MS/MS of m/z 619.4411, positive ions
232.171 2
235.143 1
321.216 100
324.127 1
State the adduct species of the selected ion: [2M+Na]+. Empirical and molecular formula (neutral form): C16H30N2O3. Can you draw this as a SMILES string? CN(C)C(=O)CC1(O)CCCN(CCOCC2CCC2)C1. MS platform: Bruker timsTOF Pro 2. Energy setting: 40 eV. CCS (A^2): 245.1.
